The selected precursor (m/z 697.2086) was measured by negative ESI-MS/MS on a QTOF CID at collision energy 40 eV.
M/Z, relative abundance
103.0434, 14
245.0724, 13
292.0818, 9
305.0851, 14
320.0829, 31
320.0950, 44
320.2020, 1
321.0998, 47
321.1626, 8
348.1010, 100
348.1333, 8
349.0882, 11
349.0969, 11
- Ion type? [2M-H]-
- Which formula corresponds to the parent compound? C17H12FN7O
- Key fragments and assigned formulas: 348.1010 C17H11FN7O-
- Identify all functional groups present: amide, benzene ring, pyrazole, aryl fluoride
- Which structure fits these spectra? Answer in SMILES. c1cc(NC(=O)c2cc(F)ccc2-n2cccn2)ccc1-c1nnn[nH]1
